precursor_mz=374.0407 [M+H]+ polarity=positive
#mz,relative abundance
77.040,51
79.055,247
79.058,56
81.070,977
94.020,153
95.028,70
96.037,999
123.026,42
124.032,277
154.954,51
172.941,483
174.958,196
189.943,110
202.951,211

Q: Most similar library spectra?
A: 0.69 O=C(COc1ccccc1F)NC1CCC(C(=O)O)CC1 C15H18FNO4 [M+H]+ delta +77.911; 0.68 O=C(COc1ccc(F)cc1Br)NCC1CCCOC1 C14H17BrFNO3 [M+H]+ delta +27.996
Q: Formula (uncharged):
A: C15H17BrFNO4
Q: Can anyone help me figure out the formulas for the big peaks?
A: 202.951 C7H5BrFO+; 174.958 C6H5BrF+; 172.941 C6H3BrF+; 124.032 C7H5FO+; 123.026 C7H4FO+; 96.037 C6H5F+; 81.070 C6H9+; 79.055 C6H7+
Q: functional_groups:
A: carboxylic acid, amide, benzene ring, aryl fluoride, aryl bromide
Q: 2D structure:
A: O=C(COc1ccc(Br)cc1F)NC1CCC(C(=O)O)CC1
Q: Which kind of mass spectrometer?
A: Bruker timsTOF Pro 2
Q: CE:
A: 60 eV
Q: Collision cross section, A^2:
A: 185.2
